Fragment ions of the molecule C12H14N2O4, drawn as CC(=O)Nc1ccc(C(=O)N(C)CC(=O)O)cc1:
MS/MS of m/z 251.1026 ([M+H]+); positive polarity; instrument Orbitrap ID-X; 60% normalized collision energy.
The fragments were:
# Large
120.0439 [C7H6NO+]
# Medium
65.0383, 92.0491 [C6H6N+], 110.0596, 121.0280
